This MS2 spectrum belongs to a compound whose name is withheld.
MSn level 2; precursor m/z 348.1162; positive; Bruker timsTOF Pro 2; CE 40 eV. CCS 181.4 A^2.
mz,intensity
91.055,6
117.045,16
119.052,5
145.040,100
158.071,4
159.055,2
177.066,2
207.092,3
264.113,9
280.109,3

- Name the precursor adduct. [M+H]+
- Elemental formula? C17H15F2N3O3
- Please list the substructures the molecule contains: amide, methoxy, benzene ring, imidazole
- Identify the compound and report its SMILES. c12cc(C(=O)NCc3ccc(OC(F)F)c(OC)c3)ccc1[nH]cn2
